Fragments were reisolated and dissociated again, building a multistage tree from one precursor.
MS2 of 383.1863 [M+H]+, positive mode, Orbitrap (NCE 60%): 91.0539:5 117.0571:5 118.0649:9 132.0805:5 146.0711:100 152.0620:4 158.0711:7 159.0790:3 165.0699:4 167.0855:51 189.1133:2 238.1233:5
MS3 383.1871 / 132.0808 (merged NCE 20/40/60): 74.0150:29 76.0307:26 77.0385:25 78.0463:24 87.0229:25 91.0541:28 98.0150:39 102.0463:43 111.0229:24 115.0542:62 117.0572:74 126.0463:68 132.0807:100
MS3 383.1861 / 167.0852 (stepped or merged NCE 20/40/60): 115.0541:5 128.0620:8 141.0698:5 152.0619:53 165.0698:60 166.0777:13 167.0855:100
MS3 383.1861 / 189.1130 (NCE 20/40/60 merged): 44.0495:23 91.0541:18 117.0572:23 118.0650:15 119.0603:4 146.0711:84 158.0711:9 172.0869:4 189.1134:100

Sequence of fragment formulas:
C24H23N4O+, minus C15H13N3O gives C9H10N+
C24H23N4O+, minus C11H12N4O gives C13H11+
C24H23N4O+, minus C14H10O gives C10H13N4+
Question: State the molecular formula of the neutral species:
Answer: C24H22N4O
Question: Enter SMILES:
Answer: n1(CCNC(=O)C(c2ccccc2)c2ccccc2)cc(-c2cccnc2)cn1
